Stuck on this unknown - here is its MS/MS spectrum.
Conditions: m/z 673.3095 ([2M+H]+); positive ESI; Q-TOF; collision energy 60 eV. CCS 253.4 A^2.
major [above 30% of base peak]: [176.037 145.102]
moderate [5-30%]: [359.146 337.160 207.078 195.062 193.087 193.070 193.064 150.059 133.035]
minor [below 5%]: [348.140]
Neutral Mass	336.1508
Precursor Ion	C34H49N4O6S2+
Fragments	193.064 C6H13N2O3S+; 176.037 C6H10NO3S+; 150.059 C5H12NO2S+; 145.102 C11H13+
Formula	C17H24N2O3S
Rdbe	7
Groups	sulfone; urea; benzene ring; pyrrolidine
Smiles	CC1CCC(NC(=O)N2CCC(S(C)(=O)=O)C2)c2ccccc21
